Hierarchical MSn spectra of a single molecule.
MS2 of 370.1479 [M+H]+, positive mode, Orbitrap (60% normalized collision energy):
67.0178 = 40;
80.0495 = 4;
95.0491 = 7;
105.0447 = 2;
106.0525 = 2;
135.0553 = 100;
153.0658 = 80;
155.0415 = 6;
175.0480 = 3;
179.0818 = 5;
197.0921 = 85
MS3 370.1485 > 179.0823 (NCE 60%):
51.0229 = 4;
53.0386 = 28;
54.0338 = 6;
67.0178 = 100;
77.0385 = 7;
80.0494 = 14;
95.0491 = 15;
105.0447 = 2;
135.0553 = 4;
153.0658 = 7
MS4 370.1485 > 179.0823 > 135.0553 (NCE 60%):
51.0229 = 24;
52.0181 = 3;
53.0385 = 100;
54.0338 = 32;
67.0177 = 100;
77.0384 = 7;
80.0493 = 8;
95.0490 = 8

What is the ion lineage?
C16H19F3N5O2+ -(C7H8F3N3)-> C9H11N2O2+ -(C2H4O)-> C7H7N2O+
Q: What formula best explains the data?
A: C16H18F3N5O2
Q: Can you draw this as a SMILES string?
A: c1(C(=O)N2CCc3[nH]nc(C(F)(F)F)c3C2)n[nH]c2c1CC(C)OC2C
